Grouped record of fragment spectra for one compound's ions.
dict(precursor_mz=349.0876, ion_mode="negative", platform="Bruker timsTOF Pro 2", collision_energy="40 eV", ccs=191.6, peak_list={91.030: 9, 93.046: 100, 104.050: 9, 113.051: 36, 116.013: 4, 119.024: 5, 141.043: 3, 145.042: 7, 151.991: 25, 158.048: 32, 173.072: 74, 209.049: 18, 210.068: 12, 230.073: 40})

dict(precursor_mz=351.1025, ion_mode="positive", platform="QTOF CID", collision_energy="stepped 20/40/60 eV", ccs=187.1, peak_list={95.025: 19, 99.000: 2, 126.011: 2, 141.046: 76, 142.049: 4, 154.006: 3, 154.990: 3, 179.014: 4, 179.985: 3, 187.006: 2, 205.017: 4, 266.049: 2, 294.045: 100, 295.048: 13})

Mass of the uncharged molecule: 350.0949 from 349.0876 as [M-H]-; 350.0952 from 351.1025 as [M+H]+.
- Which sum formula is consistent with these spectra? C16H16ClFN4O2
- Top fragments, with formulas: from the [M-H]- precursor, 230.073 C12H9FN3O-; 173.072 C10H9N2O-; 151.991 C7H3ClNO-; 113.051 C5H6FN2-; 93.046 C5H5N2-
- Molecular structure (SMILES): O=C(Nc1ccc(Cl)c(C(=O)NC2CC2)c1)c1cnn(CCF)c1
